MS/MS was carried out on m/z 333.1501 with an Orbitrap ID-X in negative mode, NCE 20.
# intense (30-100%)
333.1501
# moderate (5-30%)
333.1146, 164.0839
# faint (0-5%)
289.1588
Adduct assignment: [M-H]-. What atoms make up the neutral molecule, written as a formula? C22H22O3. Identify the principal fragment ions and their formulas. 289.1588 C21H21O-; 164.0839 C10H12O2-. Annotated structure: CC(C)(C)c1cc(OC(=O)Cc2cccc3ccccc23)ccc1O. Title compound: 3-tert-butyl-4-hydroxyphenyl1-naphthylacetate.
